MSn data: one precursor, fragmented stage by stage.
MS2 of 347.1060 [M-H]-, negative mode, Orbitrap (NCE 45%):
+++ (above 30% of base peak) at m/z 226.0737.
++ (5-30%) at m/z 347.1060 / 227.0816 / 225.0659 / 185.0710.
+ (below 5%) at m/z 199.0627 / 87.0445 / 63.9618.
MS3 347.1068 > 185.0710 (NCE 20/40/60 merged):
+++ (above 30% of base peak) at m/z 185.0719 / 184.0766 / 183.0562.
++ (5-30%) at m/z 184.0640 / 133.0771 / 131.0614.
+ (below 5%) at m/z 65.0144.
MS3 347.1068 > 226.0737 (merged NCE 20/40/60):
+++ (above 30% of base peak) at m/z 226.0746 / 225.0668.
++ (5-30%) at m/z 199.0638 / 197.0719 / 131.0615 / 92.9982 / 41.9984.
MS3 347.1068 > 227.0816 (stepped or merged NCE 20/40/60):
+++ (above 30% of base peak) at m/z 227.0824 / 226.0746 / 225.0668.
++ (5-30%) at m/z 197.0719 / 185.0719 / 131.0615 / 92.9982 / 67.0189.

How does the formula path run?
C17H19N2O4S- -(C6H10O3S)-> C11H9N2O-
C17H19N2O4S- -(C4H9O2S)-> C13H10N2O2-
C17H19N2O4S- -(C4H8O2S)-> C13H11N2O2-
Give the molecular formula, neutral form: C17H20N2O4S
Compound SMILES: CC(C)CS(=O)(=O)Nc1ccc2c(c1)N(C(=O)c1ccco1)CC2
